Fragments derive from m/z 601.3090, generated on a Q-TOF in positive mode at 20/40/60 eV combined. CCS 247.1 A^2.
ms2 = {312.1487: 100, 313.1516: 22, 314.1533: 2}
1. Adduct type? [2M+Na]+
2. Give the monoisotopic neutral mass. 289.1590
3. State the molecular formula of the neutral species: C16H20FN3O
4. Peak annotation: 312.1487 C16H20FN3NaO+
